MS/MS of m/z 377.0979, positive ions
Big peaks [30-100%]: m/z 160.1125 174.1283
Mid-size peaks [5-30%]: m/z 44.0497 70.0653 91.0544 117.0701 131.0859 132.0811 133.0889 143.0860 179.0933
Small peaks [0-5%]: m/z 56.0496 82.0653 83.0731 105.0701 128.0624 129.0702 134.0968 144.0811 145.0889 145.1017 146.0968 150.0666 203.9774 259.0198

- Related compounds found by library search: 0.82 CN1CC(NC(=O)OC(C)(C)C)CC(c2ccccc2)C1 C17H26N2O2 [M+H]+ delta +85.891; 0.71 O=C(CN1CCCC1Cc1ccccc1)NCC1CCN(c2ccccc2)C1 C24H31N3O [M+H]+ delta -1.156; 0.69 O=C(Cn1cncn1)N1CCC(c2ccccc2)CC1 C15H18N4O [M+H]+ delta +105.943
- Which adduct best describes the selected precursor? [M+H]+
- Molecular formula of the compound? C17H21BrN4O
- Class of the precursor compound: Organoheterocyclic compounds > Piperidines > Phenylpiperidines
- Contained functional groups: tertiary amine; benzene ring; piperidine; aryl bromide
- Enter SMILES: CN1CC(Nc2cnn(C)c(=O)c2Br)CC(c2ccccc2)C1
- Instrument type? Orbitrap ID-X
- Energy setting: 45% (normalized)
